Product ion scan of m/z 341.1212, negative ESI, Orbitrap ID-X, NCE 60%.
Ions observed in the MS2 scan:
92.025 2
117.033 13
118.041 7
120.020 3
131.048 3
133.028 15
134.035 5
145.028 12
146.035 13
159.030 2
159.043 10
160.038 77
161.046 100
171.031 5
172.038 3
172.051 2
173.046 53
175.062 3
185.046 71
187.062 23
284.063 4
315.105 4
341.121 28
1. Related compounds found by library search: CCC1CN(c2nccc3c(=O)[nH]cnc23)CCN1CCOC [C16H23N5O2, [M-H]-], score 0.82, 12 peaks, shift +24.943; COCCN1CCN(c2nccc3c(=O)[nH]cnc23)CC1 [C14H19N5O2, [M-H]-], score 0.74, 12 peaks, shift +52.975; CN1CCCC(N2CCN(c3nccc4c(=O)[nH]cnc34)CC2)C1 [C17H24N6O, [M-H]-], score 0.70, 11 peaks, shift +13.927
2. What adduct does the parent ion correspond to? [M-H]-
3. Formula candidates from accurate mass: C15H29Cl2O2P (+0.7 ppm), C14H23N4O2PS (+1.6 ppm), C18H16F2N4O (-2.2 ppm); 34 CHNOPSFCl formulas within 5 ppm
4. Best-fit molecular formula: C18H16F2N4O
5. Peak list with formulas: 187.062 C9H7N4O-, 185.046 C9H5N4O-, 173.046 C8H5N4O-, 161.046 C7H5N4O-, 160.038 C7H4N4O-
6. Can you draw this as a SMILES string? C1CN(c2nccc3c(=O)[nH]cnc23)CCC1c1ccc(F)c(F)c1
